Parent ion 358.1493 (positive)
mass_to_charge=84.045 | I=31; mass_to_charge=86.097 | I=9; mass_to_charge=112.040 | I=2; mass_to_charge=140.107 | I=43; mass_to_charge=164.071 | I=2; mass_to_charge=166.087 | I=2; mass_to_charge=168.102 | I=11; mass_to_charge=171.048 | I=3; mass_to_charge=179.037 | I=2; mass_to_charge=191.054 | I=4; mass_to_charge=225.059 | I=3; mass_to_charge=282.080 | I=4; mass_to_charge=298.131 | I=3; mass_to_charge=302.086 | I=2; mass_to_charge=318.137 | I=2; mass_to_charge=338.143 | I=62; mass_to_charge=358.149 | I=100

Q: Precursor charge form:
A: [M+H]+
Q: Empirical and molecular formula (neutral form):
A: C15H18F3N5O2
Q: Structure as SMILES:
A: Cn1cc(-c2noc(C3CC(=O)N(CC(C)C)C3)n2)c(C(F)(F)F)n1
Q: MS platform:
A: Bruker timsTOF Pro 2
Q: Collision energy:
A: 20 eV
Q: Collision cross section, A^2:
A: 180.0
